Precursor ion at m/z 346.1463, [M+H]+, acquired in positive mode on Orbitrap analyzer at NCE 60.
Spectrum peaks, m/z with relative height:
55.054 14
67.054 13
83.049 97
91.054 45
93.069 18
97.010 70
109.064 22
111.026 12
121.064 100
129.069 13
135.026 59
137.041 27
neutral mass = 345.1399
precursor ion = C19H24NO3S+
fragments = 121.064 C8H9O+; 97.010 C5H5S+; 83.049 C5H7O+
formula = C19H23NO3S
rdbe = 9
groups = amide; benzene ring; thiophene
smiles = Cc1ccccc1OCC(=O)NCC1(c2ccsc2)CCOCC1
